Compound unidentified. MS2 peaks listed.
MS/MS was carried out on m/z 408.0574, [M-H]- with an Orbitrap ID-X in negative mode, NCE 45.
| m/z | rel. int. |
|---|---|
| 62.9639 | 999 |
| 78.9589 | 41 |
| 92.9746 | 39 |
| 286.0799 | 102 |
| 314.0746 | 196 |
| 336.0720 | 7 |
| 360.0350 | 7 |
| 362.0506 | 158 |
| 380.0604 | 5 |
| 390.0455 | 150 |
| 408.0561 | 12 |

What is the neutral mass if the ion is [M-H]-? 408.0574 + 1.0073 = 409.0647 Da.
Mass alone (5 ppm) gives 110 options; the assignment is C14H15F3N3O6P, error -0.9 ppm, RDBE 8.
The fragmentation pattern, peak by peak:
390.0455 C14H12F3N3O5P-, loss of water (H2O)
362.0506 C13H12F3N3O4P-, loss of CH2O2
314.0746 C13H11F3N3O3-, loss of CH3O3P
286.0799 C12H11F3N3O2-, loss of C2H3O4P
92.9746 CH2O3P-, loss of C13H12F3N3O3
78.9589 O3P-, loss of C14H14F3N3O3; metaphosphate
62.9639 O2P-, loss of C14H14F3N3O4
Product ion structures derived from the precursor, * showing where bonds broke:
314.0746 *n1c(=O)c(=O)[nH]c2cc(C(F)(F)F)c(N3CCOCC3)cc21
92.9746 *CP(=O)(O)O
78.9589 *P(=O)(O)O
Structure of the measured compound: Fanapanel, C14H15F3N3O6P, n1(CP(=O)(O)O)c(=O)c(=O)[nH]c2cc(C(F)(F)F)c(N3CCOCC3)cc21.
What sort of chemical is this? Organoheterocyclic compounds > Diazanaphthalenes > Benzodiazines
